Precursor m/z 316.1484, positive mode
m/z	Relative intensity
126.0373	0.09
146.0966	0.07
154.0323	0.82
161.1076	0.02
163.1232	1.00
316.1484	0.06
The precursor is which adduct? [M+H]+
Which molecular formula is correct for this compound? C17H21N3OS
Fragment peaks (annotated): 163.1232 C10H15N2+; 154.0323 C7H8NOS+; 146.0966 C10H12N+; 126.0373 C6H8NS+
Annotation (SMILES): CCc1nc(CC(=O)N2CCC(c3ccccn3)CC2)cs1
Assigned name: 2-(2-ethyl-1,3-thiazol-4-yl)-1-[4-(pyridin-2-yl)piperidin-1-yl]ethan-1-one
Which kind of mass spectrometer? Orbitrap ID-X
Which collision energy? 30% (normalized)
